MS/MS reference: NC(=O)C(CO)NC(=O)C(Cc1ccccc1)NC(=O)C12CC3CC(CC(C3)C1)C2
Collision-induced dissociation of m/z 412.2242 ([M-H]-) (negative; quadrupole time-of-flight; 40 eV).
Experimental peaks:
99.0205	24	C3H3N2O2-
158.0618	93	C10H8NO-
160.0772	72	C10H10NO-
178.1243	190	C11H16NO-
185.0720	110	C11H9N2O-
186.0562	40	C11H8NO2-
203.0830	999	C11H11N2O2-
291.1587	26
308.1651	46	C20H22NO2-
364.2042	109	C22H26N3O2-
382.2146	207	C22H28N3O3-
